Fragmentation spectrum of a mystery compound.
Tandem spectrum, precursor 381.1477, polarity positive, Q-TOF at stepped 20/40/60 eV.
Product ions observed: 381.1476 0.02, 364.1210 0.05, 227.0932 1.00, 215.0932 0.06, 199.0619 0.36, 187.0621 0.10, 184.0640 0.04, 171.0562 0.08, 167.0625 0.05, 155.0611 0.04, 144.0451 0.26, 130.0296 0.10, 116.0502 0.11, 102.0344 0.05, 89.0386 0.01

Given [M+H]+, one obtains M = 381.1477 - 1.0073 = 380.1404 Da.
Taking C19H17FN6O2 from the 116 candidates at 10 ppm (+1.9 ppm error, RDBE 14).
Fragments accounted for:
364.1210 C19H15FN5O2+, loss of ammonia (H3N)
227.0932 C12H11N4O+, loss of C7H7FN2O
215.0932 C11H11N4O+, loss of C8H7FN2O
199.0619 C10H7N4O+, loss of C9H11FN2O
167.0625 C8H8FN2O+, loss of C11H10N4O
Substructure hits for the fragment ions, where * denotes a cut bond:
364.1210 *C(=O)c1ccc(NCc2nnc3n(CC)c(=O)c4ccccc4n23)cc1F
227.0932 *Cc1nnc2n(CC)c(=O)c3ccccc3n12
215.0932 *c1nnc2n(CC)c(=O)c3ccccc3n12
167.0625 *CNc1ccc(C(N)=O)c(F)c1
ID: CCn1c(=O)c2ccccc2n2c(CNc3ccc(C(N)=O)c(F)c3)nnc12  FORMULA: C19H17FN6O2
Heads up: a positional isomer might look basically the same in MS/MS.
